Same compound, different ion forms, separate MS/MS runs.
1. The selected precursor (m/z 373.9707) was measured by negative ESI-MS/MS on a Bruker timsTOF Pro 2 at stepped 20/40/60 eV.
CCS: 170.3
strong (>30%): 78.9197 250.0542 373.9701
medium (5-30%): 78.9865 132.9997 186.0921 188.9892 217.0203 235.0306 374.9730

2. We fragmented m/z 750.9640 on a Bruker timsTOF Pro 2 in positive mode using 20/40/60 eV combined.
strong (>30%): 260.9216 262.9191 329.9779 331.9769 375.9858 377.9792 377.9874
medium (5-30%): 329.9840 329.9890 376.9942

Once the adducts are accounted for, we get 374.9780 from 373.9707 as [M-H]-, 374.9784 from 750.9640 as [2M+H]+.
- Empirical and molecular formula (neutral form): C13H14BrNO5S
- Assigned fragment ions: from the [M-H]- precursor, 250.0542 C12H12NO3S-, 235.0306 C11H9NO3S-, 217.0203 C11H7NO2S-, 188.9892 C9H3NO2S-, 78.9197 Br-
- Resolved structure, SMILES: CS(=O)(=O)c1cc(C(=O)N2CCCC2C(=O)O)ccc1Br
